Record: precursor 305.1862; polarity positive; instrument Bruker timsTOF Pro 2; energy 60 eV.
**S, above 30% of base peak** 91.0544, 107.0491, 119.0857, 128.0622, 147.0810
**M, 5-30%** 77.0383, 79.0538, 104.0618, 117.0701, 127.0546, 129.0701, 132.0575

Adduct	[M+H]+
Formula	C17H24N2O3
Groups	carboxylic acid, secondary amine, tertiary amine, benzene ring, pyrrolidine
Smiles	CC1(NCC(=O)O)CCN(CCc2ccc3c(c2)CCO3)C1
